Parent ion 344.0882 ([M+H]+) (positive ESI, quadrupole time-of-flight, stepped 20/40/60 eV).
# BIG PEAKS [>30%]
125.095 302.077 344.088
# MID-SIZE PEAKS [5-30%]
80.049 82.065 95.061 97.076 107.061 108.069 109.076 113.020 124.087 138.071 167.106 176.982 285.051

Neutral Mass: 343.0802
Formula: C14H15F2N3O3S
Precursor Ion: C14H16F2N3O3S+
Fragments: 302.077 C12H14F2N3O2S+; 113.020 C6H3F2+; 108.069 C6H8N2+; 107.061 C6H7N2+; 80.049 C5H6N+
Smiles: Cc1nc(C2CCN(S(=O)(=O)c3ccc(F)c(F)c3)CC2)no1
